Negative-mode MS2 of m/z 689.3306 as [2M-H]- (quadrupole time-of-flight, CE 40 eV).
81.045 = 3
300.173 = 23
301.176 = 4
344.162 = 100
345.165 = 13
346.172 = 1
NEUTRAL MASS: 345.1689
FORMULA: C18H23N3O4
SMILES: Cc1c(C(=O)O)cnn1C1CCN(C(=O)c2occc2C(C)C)CC1
